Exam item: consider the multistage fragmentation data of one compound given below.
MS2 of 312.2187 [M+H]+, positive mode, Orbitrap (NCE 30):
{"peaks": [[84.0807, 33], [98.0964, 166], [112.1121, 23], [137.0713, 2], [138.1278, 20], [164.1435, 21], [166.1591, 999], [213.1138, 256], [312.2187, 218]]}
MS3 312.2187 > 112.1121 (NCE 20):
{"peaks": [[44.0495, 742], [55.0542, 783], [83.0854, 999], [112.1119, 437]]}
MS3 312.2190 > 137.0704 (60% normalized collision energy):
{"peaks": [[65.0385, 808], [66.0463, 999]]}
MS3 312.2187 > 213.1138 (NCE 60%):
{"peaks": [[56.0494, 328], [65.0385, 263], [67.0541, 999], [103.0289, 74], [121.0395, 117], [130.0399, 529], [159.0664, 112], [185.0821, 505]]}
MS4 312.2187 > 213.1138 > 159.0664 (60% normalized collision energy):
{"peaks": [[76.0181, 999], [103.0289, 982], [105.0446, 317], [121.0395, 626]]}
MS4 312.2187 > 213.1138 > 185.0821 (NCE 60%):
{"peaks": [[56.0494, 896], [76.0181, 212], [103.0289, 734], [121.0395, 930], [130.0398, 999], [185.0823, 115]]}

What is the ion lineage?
C18H26N5+ -(C11H12N4)-> C7H14N+
C18H26N5+ -(C6H13N)-> C12H13N4+ -(C4H6)-> C8H7N4+
C18H26N5+ -(C6H13N)-> C12H13N4+ -(C2H4)-> C10H9N4+
1. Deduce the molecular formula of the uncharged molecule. C18H25N5
2. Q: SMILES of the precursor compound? c1cc2c(NC3CCN(CC4CCCC4)CC3)ncnc2cn1
